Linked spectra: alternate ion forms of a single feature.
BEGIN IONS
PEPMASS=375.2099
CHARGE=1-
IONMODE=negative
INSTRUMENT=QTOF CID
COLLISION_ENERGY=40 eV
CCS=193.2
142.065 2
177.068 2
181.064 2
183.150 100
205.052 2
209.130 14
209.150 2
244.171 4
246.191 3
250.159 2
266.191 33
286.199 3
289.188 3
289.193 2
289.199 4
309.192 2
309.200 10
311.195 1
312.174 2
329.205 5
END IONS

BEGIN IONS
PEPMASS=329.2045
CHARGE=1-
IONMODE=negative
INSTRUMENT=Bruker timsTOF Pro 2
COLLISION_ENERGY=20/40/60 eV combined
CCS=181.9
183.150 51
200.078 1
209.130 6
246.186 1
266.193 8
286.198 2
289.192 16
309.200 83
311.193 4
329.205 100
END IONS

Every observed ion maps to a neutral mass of 330.2117 from 375.2099 as [M+HCOO]-, 330.2118 from 329.2045 as [M-H]-.
Q: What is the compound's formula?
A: C17H28F2N2O2
Q: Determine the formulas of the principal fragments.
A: from the [M+HCOO]- precursor, 329.205 C17H27F2N2O2-; 266.191 C16H25FNO-; 244.171 C16H22NO-; 209.130 C11H17N2O2-; 183.150 C10H19N2O-
Q: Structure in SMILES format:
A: NC(=O)CN(CCC1CCCCC1)C(=O)C1CCCC(F)(F)C1
